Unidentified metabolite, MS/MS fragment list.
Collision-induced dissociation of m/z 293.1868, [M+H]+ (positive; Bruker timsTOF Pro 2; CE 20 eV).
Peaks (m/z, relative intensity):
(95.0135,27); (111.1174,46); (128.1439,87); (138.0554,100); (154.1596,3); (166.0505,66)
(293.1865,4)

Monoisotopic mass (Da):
292.1787
Looking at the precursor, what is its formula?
C16H25N2O3+
Mass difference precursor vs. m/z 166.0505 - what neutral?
C8H17N
Give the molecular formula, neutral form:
C16H24N2O3
Substructures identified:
amide, furan, long alkyl chain
In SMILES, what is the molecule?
CC(NC(=O)c1ccoc1)C(=O)NC1CCCCCCC1
